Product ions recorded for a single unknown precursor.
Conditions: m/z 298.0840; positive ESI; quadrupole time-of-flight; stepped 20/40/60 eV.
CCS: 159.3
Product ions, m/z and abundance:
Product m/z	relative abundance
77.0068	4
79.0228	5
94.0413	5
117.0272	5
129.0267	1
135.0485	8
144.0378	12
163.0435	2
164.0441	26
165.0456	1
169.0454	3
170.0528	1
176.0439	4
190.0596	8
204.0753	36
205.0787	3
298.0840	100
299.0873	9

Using [M+H]+, the arithmetic 298.0840 - 1.0073 gives 297.0767 Da for M.
formula_candidates=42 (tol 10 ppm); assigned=C10H14F3N3O2S; error=+2.8 ppm; rdbe=4
Candidate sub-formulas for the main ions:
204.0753 C8H9F3N3+, loss of C2H6O2S
190.0596 C7H7F3N3+, loss of C3H8O2S
164.0441 C5H5F3N3+, loss of C5H10O2S
135.0485 C5H11O2S+, loss of C5H4F3N3
79.0228 C2H7OS+, loss of C8H8F3N3O
Correct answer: CCS(=O)(=O)CC(C)Nc1nccc(C(F)(F)F)n1 with formula C10H14F3N3O2S
